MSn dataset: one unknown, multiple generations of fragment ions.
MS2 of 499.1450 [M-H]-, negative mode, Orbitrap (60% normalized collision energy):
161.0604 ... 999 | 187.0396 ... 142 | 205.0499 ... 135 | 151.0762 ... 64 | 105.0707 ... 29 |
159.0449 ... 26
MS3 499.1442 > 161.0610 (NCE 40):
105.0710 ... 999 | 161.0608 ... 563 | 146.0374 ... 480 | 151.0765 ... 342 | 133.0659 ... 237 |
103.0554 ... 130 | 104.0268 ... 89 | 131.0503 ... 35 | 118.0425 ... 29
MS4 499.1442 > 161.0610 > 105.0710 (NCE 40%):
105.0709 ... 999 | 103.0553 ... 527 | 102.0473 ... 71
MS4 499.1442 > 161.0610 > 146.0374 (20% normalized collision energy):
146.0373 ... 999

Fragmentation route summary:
C22H27O13- -(C12H18O11)-> C10H9O2- -(C2O2)-> C8H9-
C22H27O13- -(C12H18O11)-> C10H9O2- -(CH3)-> C9H6O2-
1. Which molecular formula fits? C22H28O13
2. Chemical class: Organooxygen compounds / Carbohydrates and carbohydrate conjugates
3. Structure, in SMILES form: O=C(O)CCc1cc2ccoc2cc1OC1OC(COC2OCC(O)(CO)C2O)C(O)C(O)C1O
